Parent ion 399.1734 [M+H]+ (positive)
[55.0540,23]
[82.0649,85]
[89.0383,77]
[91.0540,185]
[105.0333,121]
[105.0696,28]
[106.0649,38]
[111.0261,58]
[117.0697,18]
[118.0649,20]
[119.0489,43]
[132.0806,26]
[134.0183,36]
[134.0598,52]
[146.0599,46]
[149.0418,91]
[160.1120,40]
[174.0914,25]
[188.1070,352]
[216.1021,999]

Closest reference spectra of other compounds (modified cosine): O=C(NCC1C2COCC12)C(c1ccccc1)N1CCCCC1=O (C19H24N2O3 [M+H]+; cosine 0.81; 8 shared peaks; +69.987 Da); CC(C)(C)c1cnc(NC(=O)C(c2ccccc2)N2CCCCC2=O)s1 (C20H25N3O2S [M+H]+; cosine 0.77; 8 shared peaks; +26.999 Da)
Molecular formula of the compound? C22H26N2O3S
Key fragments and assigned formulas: 216.1021 C13H14NO2+, 188.1070 C12H14NO+, 149.0418 C9H9S+, 111.0261 C6H7S+, 105.0333 C7H5O+, 91.0540 C7H7+, 89.0383 C7H5+, 82.0649 C5H8N+
Predicted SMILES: CC1(CNC(=O)c2ccc(CN3CCCCC3=O)cc2)OCCc2sccc21
MS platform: Orbitrap ID-X
CE: NCE 60%
